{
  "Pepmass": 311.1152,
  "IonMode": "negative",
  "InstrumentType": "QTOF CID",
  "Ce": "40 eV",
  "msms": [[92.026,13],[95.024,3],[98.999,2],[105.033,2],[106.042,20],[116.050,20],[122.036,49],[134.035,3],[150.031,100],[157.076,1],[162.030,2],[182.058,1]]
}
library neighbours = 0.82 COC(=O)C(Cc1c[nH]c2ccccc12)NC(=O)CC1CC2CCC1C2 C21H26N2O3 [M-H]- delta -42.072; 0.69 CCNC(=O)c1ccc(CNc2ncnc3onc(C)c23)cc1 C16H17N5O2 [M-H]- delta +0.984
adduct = [M-H]-
neutral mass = 312.1222
candidate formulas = C16H16N4O3 (+0.8 ppm), C9H16N10OS (-1.4 ppm), C11H17ClN8O (+3.5 ppm), C12H12N10O (+9.4 ppm); 41 CHNOPSFCl formulas within 10 ppm
formula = C16H16N4O3
smiles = COC(=O)C(Cc1c[nH]c2ccccc12)NC(=O)c1cc[nH]n1
